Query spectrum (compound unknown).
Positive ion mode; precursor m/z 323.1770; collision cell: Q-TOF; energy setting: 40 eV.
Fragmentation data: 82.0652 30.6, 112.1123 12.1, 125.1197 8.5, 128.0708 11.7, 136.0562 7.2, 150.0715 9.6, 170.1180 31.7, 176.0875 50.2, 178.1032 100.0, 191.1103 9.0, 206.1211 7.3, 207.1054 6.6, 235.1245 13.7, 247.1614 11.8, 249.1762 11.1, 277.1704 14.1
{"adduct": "[M+H]+", "precursor_ion": "C17H24FN2O3+", "fragments": "178.1032 C11H13FN+; 176.0875 C11H11FN+; 170.1180 C9H16NO2+", "formula": "C17H23FN2O3", "rdbe": "7", "smiles": "CCCN(CC(=O)O)C1CCCN(c2ccc(F)cc2C)C1=O"}
